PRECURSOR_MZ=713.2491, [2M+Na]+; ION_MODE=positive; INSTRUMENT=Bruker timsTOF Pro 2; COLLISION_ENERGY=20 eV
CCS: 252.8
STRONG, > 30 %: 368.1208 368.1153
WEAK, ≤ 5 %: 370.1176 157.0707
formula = C18H17F2N3O2
precursor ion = C36H34F4N6NaO4+
